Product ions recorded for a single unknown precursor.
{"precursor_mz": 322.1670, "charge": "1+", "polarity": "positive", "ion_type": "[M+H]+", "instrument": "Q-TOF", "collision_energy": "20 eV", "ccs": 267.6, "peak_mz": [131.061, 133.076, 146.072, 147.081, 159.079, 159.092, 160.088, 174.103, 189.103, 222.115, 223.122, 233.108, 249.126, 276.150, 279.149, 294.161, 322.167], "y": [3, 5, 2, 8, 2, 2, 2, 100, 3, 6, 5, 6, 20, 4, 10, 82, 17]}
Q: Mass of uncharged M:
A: 321.1590
Q: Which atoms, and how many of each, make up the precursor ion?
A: C18H20N5O+
Q: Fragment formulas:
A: 147.081 C10H11O+
Q: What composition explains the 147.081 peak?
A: C10H11O+
Q: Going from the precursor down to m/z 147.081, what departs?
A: C8H9N5
Q: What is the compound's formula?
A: C18H19N5O
Q: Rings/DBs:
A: 12
Q: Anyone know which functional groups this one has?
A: benzene ring; morpholine
Q: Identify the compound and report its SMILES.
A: Cc1ccc(-n2nnnc2N2CCOC(c3ccccc3)C2)cc1
